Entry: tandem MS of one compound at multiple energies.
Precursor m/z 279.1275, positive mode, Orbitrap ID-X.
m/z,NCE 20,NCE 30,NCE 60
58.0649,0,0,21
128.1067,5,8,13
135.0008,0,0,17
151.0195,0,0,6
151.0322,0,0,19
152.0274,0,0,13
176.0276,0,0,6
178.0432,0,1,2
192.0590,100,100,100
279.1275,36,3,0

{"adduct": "[M+H]+", "fragments": "192.0590 C9H10N3S+; 152.0274 C6H6N3S+; 135.0008 C6H3N2S+; 128.1067 C7H14NO+; 58.0649 C3H8N+", "formula": "C13H18N4OS", "smiles": "CC(CN1CCOCC1)Nc1ncnc2sccc12"}
